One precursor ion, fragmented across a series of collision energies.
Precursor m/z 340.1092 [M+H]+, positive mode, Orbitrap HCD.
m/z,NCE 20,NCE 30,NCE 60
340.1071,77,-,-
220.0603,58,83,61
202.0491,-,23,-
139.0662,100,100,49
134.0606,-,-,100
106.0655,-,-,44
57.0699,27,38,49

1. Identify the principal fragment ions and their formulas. 202.0491 C11H8NO3+; 139.0662 C7H8FN2+; 106.0655 C7H8N+
2. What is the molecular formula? C18H14FN3O3
3. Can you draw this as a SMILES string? Cn1c(=O)c(C(=O)NN=Cc2cccc(F)c2)c(O)c2ccccc21
